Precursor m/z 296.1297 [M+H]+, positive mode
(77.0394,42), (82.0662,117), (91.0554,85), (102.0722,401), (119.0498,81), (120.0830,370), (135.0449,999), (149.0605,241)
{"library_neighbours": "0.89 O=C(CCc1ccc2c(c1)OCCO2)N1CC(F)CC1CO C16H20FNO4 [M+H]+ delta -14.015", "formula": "C15H18FNO4", "smiles": "O=C(CCc1cccc2c1OCO2)N1CC(F)CC1CO", "instrument": "Bruker timsTOF Pro 2", "collision_energy": "40 eV", "ccs": "159.3"}
